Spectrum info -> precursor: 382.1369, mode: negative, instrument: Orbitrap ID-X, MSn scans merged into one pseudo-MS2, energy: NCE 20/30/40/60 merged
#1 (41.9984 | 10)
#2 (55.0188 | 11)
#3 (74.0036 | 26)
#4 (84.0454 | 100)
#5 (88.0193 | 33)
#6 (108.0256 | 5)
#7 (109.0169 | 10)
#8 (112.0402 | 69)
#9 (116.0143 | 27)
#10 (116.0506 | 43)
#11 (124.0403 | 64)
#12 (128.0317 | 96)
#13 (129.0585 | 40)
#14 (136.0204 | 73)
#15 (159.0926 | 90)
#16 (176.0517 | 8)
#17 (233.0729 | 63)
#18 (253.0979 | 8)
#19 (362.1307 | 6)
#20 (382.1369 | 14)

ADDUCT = [M-H]-
NEUTRAL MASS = 383.1445
FORMULA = C21H19F2N3O2
SMILES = CN(Cc1cc2ccccc2[nH]1)C(=O)C1CC(=O)N(c2c(F)cccc2F)C1
